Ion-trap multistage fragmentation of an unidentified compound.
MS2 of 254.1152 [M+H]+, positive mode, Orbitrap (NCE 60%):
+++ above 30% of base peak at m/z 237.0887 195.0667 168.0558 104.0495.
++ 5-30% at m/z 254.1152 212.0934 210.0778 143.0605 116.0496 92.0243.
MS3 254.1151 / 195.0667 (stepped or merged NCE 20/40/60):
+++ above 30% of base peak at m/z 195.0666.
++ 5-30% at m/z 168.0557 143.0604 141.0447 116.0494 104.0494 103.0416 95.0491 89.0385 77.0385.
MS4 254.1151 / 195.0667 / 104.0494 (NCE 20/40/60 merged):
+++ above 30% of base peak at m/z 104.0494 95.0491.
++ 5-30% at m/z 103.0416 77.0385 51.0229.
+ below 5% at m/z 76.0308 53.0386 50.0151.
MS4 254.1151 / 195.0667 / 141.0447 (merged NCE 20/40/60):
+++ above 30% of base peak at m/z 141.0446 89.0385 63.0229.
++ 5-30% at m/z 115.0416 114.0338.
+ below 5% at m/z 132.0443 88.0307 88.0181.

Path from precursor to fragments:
C12H12N7+, minus CH5N3 gives C11H7N4+, minus C2H2N2 gives C9H5N2+
Question: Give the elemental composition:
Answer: C12H11N7
Question: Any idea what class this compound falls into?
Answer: Pteridines and derivatives
Question: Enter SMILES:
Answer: Nc1nc(N)c2nc(-c3ccccc3)c(N)nc2n1
Question: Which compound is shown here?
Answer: triamterene
